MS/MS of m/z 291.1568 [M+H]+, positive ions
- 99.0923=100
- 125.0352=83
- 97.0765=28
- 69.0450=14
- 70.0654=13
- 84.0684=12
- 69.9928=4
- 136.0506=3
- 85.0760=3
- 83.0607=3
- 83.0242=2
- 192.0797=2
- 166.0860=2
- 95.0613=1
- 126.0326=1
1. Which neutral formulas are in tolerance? C15H21F3O2 (+0.5 ppm), C13H18N6O2 (+1.4 ppm), C15H24F2OS (-7.1 ppm), C21H19F (+8.4 ppm); 22 CHNOPSFCl formulas within 10 ppm
2. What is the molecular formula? C13H18N6O2
3. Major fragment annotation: 125.0352 C5H5N2O2+, 99.0923 C5H11N2+, 97.0765 C5H9N2+
4. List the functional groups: tertiary amine, urea, piperazine, imidazole
5. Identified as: 3-(1H-imidazol-2-yl)-4-methyl-N-(5-methyl-1,2-oxazol-3-yl)piperazine-1-carboxamide
6. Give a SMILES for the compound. Cc1cc(NC(=O)N2CCN(C)C(c3ncc[nH]3)C2)no1
7. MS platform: Bruker timsTOF Pro 2
8. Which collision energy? 40 eV
9. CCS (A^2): 164.1
